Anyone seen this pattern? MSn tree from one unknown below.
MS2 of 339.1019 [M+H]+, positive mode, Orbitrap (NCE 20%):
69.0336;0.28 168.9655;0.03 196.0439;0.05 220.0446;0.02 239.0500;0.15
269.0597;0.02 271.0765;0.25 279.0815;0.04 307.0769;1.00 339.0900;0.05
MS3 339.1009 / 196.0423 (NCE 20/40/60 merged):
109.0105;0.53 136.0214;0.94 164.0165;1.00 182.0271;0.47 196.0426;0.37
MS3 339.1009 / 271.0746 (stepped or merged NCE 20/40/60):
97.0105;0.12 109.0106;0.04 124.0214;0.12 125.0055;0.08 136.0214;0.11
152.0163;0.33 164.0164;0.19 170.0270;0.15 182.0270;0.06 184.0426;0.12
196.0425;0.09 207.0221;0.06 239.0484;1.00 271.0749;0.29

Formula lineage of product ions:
C15H19N2O5S+, minus C6H9NO3 gives C9H10NO2S+
C15H19N2O5S+, minus C4H4O gives C11H15N2O4S+
FORMULA: C15H18N2O5S
SMILES: COC(=O)c1c(NC(=O)C2CC2)sc2c1CCN(C(=O)OC)C2
